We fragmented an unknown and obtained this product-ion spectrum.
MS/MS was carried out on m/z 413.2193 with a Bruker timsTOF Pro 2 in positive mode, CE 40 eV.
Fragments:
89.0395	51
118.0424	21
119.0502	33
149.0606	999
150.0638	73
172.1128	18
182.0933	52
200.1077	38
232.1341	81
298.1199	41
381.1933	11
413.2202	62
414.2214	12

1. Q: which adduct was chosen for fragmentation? [M+H]+
2. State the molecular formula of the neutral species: C22H28N4O4
3. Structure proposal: COCc1ccc(C(=O)N2CCCC(n3ncc(N4CCOCC4)cc3=O)C2)cc1
